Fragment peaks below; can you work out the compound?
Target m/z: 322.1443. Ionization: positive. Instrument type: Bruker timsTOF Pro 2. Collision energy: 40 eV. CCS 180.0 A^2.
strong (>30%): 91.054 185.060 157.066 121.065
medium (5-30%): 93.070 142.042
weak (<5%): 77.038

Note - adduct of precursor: [M+H]+
Write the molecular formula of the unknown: C20H19NO3
2D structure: COc1ccc2cc(C(=O)NCc3ccccc3OC)ccc2c1
